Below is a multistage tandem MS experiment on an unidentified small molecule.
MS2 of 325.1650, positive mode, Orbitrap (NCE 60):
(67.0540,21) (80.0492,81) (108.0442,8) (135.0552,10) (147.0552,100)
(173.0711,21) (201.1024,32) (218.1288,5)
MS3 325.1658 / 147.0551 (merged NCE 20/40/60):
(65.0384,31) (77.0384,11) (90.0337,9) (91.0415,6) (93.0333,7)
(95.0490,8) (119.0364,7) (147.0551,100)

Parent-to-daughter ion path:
C18H21N4O2+, minus C10H14N2O gives C8H7N2O+
1. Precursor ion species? [M+H]+
2. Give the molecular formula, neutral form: C18H20N4O2
3. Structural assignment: O=C(Cn1cccc1)NCC1CCCN1c1nc2ccccc2o1
